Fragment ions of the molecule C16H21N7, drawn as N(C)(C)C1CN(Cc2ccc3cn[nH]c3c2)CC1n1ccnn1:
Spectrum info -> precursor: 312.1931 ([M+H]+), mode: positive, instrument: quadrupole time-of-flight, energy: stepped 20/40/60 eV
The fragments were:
77.039[14.7]  81.045[6.7]  104.049[7.9]  113.107[12.5]  131.061[100.0]  182.140[5.3]  269.164[6.5]  312.195[24.2]
CCS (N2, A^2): 176.2
